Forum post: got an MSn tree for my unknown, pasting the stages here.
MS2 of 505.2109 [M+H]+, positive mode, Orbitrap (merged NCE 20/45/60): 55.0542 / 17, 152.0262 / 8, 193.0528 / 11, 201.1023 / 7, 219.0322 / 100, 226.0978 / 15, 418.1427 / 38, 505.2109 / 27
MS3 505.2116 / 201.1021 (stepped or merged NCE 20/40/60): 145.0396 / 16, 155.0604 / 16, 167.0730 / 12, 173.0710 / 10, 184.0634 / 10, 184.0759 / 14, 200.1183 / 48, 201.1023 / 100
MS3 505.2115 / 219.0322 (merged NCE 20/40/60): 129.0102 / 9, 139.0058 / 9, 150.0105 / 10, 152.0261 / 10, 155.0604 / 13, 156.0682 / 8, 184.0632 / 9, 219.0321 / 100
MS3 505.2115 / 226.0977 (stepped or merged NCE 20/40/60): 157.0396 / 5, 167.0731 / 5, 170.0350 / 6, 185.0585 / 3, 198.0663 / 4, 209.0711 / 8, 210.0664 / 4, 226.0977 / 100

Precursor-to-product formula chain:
C27H30ClN6O2+, minus C16H22N4O gives C11H8ClN2O+
C27H30ClN6O2+, minus C14H18ClN3O gives C13H12N3O+
1. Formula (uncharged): C27H29ClN6O2
2. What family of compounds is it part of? Benzenoids > Benzene and substituted derivatives > Anilides
3. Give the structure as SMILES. c1(Cl)ccc(-n2ncc(C(=O)Nc3ccc(N4CCC(N5CCOCC5)CC4)c(C#N)c3)c2C)cc1
